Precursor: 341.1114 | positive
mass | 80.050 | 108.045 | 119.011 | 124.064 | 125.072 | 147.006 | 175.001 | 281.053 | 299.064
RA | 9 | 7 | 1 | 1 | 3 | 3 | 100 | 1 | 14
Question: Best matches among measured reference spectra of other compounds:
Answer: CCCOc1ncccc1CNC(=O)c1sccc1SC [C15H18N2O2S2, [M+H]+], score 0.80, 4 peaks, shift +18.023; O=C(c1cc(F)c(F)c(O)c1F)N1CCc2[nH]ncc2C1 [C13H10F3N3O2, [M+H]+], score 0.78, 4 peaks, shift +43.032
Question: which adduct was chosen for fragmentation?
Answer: [M+H]+
Question: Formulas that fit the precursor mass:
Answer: C11H21N2O8P (+1.7 ppm), C16H15F3N2O3 (+1.9 ppm), C16H18ClF5 (+7.1 ppm), C11H16N8O3S (-7.3 ppm), C16H21ClN2O2S (+8.5 ppm); 87 CHNOPSFCl formulas within 10 ppm
Question: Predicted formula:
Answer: C16H15F3N2O3
Question: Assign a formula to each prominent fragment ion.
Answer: 299.064 C13H10F3N2O3+; 175.001 C7H2F3O2+; 147.006 C6H2F3O+; 108.045 C6H6NO+; 80.050 C5H6N+
Question: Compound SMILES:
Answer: CCCOc1cc(CNC(=O)c2cc(F)c(F)c(O)c2F)ccn1
Question: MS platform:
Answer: Bruker timsTOF Pro 2
Question: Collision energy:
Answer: 40 eV
Question: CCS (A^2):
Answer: 178.7
